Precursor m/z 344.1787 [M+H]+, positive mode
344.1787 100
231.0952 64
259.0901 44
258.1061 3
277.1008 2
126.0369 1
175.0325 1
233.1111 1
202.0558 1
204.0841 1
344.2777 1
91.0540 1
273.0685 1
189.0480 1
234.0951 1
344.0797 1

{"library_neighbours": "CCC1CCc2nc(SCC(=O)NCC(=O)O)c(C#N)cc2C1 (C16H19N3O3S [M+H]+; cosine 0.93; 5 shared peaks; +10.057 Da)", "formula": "C19H25N3OS", "precursor_ion": "C19H26N3OS+", "smiles": "CCC1CCc2nc3sc(C(=O)NC4CCCC4)c(N)c3cc2C1", "instrument": "Orbitrap ID-X", "collision_energy": "merged NCE 20/60"}
